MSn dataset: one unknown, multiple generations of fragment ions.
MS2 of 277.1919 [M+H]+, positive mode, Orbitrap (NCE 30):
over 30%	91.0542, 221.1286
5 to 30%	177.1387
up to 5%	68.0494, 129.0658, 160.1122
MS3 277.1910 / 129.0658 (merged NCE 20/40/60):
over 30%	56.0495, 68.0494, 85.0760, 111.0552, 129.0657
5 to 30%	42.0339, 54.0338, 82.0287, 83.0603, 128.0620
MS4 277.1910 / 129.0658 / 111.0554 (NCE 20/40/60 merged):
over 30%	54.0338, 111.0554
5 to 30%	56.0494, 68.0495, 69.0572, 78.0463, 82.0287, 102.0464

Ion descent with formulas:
C16H25N2O2+, minus C11H16 gives C5H9N2O2+, minus H2O gives C5H7N2O+
{"formula": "C16H24N2O2", "smiles": "CC(C)(C)OC(=O)NC1CCN(Cc2ccccc2)C1"}
